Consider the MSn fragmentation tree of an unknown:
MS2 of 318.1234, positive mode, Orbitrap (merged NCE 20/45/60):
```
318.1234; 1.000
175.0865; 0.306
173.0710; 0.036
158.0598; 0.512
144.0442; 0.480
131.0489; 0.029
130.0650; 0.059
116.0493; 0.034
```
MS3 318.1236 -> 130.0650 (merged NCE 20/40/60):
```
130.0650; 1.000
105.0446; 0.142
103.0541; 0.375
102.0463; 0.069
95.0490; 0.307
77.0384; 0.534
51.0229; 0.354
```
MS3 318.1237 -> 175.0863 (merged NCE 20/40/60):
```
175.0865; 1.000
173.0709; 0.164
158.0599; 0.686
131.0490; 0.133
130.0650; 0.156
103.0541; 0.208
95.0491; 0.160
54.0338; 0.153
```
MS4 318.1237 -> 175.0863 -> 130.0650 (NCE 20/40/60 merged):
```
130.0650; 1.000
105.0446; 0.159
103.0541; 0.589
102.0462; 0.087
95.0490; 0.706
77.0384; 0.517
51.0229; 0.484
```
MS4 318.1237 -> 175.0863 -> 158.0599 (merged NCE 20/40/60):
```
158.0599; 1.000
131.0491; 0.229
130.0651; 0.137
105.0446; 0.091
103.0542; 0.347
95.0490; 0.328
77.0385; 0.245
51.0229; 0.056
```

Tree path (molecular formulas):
C19H16N3O2+ -(C10H8N2O2)-> C9H8N+
C19H16N3O2+ -(C9H5NO)-> C10H11N2O+ -(CH3NO)-> C9H8N+
C19H16N3O2+ -(C9H5NO)-> C10H11N2O+ -(H3N)-> C10H8NO+
ADDUCT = [M+H]+
FORMULA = C19H15N3O2
SMILES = O=C(NCc1ccc(-c2ccoc2)nc1)c1c[nH]c2ccccc12
